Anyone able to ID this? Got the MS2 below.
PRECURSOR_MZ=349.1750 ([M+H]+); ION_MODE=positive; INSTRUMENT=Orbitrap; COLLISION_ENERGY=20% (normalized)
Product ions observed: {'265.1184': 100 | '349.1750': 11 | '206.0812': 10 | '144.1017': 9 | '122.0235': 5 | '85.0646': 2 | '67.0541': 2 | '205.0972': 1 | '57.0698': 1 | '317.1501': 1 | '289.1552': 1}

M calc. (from [M+H]+): 349.1750 - 1.0073 = 348.1677 Da
Searched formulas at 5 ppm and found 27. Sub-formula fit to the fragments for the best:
C16H26F2N2O2S -1.7 ppm, 99%
C18H24N2O5 -2.3 ppm, 100%
C9H26FN6O5P -2.6 ppm, 95%
C11H24N8O3S -4.3 ppm, 92%
The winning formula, C18H24N2O5, shows a -2.3 ppm deviation and RDBE 8.
Candidate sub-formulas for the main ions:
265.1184 C13H17N2O4+, loss of C5H8O
206.0812 C11H12NO3+, loss of C7H13NO2
144.1017 C7H14NO2+, loss of C11H11NO3
122.0235 C6H4NO2+, loss of C12H21NO3
Formula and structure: C18H24N2O5; COC(=O)C1CCCCN1C(=O)c1ccc(OC2CCOCC2)nc1
